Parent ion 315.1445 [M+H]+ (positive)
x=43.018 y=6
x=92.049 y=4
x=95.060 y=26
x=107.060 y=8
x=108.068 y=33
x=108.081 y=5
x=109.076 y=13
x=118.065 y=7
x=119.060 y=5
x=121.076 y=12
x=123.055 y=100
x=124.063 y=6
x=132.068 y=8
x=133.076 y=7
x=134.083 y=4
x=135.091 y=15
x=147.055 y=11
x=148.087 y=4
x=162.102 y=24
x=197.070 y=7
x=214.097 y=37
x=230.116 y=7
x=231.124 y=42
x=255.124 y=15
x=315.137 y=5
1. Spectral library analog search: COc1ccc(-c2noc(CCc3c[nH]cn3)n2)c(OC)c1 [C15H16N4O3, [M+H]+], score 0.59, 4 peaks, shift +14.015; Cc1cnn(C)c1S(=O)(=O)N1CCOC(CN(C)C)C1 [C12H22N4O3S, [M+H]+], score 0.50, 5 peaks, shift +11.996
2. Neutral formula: C16H18N4O3
3. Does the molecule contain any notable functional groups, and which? amide; aniline nitrogen; benzene ring
4. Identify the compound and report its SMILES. CC(=O)Nc1ccc(Oc2ccc(NC(C)=O)c(N)c2)cc1N
5. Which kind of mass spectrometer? Orbitrap ID-X
6. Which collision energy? NCE 60
